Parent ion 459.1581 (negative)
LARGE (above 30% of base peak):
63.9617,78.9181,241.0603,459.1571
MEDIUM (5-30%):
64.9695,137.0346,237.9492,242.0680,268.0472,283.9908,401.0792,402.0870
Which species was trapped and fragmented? [M-H]-
Which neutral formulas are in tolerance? C18H29ClN6O4S (-1.3 ppm), C23H28N2O6S (-3.1 ppm), C16H28ClF3N6O2S (+4.1 ppm), C23H34ClFO2S2 (-4.1 ppm); 135 CHNOPSFCl formulas within 5 ppm
Formula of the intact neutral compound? C23H28N2O6S
Peak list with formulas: 64.9695 HO2S-; 63.9617 O2S-
Annotated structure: CCOc1cc(NC(=O)c2ccccc2)c(OCC)cc1NC(=O)CC1CCS(=O)(=O)C1
Instrument: Orbitrap ID-X
Energy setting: stepped or merged NCE 20/30/60
